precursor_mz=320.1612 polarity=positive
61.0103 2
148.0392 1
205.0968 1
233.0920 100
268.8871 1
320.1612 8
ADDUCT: [M+H]+
NEUTRAL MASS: 319.1532
FORMULA: C16H21N3O4
NEUTRAL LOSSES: C4H9NO (morpholine) to 233.0920
CLASS: Benzoic acids and derivatives
GROUPS: amide; aniline nitrogen; benzene ring; morpholine
SMILES: Nc1cc(C(=O)N2CCOCC2)cc(C(=O)N2CCOCC2)c1
INSTRUMENT: Orbitrap ID-X
COLLISION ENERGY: NCE 30%
